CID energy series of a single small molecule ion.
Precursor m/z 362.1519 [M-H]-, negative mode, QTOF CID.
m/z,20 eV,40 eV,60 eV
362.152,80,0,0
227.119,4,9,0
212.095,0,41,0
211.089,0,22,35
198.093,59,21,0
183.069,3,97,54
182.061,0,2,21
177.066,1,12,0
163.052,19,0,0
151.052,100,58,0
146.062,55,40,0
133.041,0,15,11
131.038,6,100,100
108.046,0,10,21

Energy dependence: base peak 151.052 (C7H7N2O2-) at low CE -> 131.038 (C8H5NO-) at high CE.
1. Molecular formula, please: C21H21N3O3
2. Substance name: 3-[4-(5-methoxy-1H-indol-3-yl)-1,2,3,6-tetrahydropyridine-1-carbonyl]-6-methyl-1,2-dihydropyridin-2-one
3. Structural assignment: COc1ccc2[nH]cc(C3=CCN(C(=O)c4ccc(C)[nH]c4=O)CC3)c2c1
